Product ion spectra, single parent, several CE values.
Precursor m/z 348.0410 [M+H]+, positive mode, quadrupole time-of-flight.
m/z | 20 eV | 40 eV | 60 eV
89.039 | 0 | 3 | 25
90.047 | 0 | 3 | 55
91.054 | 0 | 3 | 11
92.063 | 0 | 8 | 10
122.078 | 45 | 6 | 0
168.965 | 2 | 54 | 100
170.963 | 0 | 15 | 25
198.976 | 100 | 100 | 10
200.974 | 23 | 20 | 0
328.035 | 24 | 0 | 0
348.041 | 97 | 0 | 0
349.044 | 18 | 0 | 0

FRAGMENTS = 328.035 C14H16BrFNO2+, 122.078 C5H10F2N+, 91.054 C7H7+, 90.047 C7H6+, 89.039 C7H5+
FORMULA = C14H16BrF2NO2
SMILES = COc1ccc(Br)cc1CC(=O)NCC1CC(F)(F)C1
NAME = 2-(5-bromo-2-methoxyphenyl)-N-[(3,3-difluorocyclobutyl)methyl]acetamide
